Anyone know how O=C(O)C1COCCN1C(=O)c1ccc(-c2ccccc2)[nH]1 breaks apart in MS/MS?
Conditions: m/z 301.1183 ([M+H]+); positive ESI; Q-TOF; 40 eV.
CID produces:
s >30%: [115.0548 / 170.0611]
m 5-30%: [142.0660]
w <5%: [86.0598 / 171.0559]
Collision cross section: 169.7
